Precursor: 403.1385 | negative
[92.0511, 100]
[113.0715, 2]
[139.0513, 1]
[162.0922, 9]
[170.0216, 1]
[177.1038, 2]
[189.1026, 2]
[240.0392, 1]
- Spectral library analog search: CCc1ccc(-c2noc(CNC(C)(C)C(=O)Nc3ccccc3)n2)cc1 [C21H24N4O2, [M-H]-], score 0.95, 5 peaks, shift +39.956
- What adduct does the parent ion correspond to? [M-H]-
- Uncharged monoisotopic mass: 404.1460
- Formula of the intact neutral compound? C20H19F3N4O2
- Fragment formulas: 162.0922 C10H12NO-; 92.0511 C6H6N-
- How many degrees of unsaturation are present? 12
- Best-matching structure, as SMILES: CC(C)(NCc1nc(-c2cccc(C(F)(F)F)c2)no1)C(=O)Nc1ccccc1
- Instrument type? Bruker timsTOF Pro 2
- Which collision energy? 40 eV
- Collision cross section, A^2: 199.4
